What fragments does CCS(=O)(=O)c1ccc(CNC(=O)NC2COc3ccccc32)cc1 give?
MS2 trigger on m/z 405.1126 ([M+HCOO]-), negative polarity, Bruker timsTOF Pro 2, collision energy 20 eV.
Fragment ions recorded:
[
(134.061,11.3)
(223.055,2.5)
(316.102,78.1)
(359.108,100.0)
]
